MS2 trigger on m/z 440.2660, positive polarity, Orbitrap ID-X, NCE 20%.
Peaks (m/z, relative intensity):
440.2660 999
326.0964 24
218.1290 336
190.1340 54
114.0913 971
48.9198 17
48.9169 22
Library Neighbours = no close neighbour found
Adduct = [M+H]+
Neutral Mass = 439.2583
Candidate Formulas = C24H33N5O3 (+0.9 ppm), C23H37NO7 (+3.9 ppm), C18H35F2N5O5 (-4.3 ppm); 32 CHNOPSFCl formulas within 5 ppm
Formula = C24H33N5O3
Fragments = 218.1290 C12H16N3O+; 190.1340 C11H16N3+; 114.0913 C6H12NO+
Name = EiM08-38574
Smiles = Cc1cc(C)nc(N2CCCC(C(=O)Nc3ccccc3OCCN3CCOCC3)C2)n1
